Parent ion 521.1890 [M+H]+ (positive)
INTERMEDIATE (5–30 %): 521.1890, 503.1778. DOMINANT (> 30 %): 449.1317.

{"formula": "C26H27F3N2O6", "neutral_losses": "H2O (water) to 503.1778", "name": "Tezacaftor", "smiles": "CC(C)(CO)c1cc2cc(NC(=O)C3(c4ccc5c(c4)OC(F)(F)O5)CC3)c(F)cc2n1CC(O)CO", "instrument": "Orbitrap ID-X", "collision_energy": "NCE 20%"}
